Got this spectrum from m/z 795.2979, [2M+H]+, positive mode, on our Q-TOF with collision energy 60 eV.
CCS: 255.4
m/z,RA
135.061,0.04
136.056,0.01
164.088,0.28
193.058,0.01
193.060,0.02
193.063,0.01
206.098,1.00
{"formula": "C21H20FN3O4", "smiles": "CC(=O)N1CCC(NC(=O)c2cccc3c2oc(=O)n3C)c2ccc(F)cc2C1"}
